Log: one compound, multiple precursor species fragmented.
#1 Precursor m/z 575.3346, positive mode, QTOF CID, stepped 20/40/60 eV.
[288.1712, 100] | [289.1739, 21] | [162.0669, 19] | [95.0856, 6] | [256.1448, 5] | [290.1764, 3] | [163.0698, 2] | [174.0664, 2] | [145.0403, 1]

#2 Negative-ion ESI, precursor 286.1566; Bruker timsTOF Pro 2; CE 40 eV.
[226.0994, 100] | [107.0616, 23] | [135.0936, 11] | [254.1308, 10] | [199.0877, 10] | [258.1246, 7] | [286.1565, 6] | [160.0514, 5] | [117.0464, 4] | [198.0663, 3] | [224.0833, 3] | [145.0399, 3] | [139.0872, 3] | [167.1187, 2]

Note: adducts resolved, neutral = 287.1637 from 575.3346 as [2M+H]+; 287.1639 from 286.1566 as [M-H]-.
Formula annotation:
C16H21N3O2
Label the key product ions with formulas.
from the [2M+H]+ precursor, 288.1712 C16H22N3O2+; 256.1448 C15H18N3O+; 162.0669 C8H8N3O+; 95.0856 C7H11+
Please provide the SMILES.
COCCC1(CNc2nc3ccccc3c(=O)[nH]2)CCC1
